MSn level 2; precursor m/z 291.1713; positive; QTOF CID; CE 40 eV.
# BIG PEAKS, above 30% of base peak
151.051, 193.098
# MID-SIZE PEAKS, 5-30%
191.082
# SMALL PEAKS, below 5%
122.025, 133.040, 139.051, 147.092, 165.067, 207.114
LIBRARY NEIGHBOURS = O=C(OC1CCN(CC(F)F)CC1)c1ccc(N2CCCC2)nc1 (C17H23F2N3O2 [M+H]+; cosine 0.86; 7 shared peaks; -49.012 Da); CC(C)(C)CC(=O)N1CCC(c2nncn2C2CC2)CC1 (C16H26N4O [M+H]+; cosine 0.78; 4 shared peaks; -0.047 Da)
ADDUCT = [M+H]+
NEUTRAL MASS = 290.1630
FORMULA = C16H22N2O3
SMILES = COC1CCCC1OC(=O)c1ccc(N2CCCC2)nc1
NAME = (1S,2S)-2-methoxycyclopentyl 6-(pyrrolidin-1-yl)pyridine-3-carboxylate
